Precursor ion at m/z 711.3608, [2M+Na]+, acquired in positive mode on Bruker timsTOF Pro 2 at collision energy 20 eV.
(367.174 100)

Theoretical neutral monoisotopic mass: 344.1848. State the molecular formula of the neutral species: C18H24N4O3. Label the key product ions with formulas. 367.174 C18H24N4NaO3+.
